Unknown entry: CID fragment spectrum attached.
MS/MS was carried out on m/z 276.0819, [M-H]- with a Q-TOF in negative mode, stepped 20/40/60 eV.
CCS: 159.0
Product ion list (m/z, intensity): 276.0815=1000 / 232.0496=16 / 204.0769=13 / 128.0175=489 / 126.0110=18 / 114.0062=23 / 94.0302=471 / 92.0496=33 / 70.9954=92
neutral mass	277.0885
precursor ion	C13H14N3O2S-
fragments	128.0175 C5H6NOS-; 92.0496 C6H6N-
formula	C13H15N3O2S
rdbe	8
groups	amide, pyridine, thiazole
smiles	Cc1csc(=O)n1CC(=O)NCCc1cccnc1
